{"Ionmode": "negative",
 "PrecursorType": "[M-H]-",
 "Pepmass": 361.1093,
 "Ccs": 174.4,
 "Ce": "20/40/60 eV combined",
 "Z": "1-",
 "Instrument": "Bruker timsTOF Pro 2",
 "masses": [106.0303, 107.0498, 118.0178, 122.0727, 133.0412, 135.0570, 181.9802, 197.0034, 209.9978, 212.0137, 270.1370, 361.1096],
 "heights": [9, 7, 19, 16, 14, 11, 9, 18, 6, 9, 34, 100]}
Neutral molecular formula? C15H18N6O3S
What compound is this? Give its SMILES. n1oc2ncc(S(=O)(=O)N3CCN(C)C(c4ncc[nH]4)C3)cc2c1C
Give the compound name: 2-(1H-imidazol-2-yl)-1-methyl-4-({3-methyl-[1,2]oxazolo[5,4-b]pyridin-5-yl}sulfonyl)piperazine
